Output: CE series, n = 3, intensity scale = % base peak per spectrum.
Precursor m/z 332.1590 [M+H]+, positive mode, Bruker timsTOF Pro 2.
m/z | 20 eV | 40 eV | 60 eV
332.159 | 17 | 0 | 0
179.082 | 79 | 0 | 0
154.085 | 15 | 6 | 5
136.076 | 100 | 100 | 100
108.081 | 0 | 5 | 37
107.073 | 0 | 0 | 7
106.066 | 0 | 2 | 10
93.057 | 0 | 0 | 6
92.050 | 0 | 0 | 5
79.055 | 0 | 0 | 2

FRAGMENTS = 179.082 C9H11N2O2+; 154.085 C6H11F3N+; 108.081 C7H10N+
FORMULA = C15H20F3N3O2
SMILES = Cc1ccc(CNC(=O)N2CCCC(C(F)(F)F)C2)c(=O)n1C
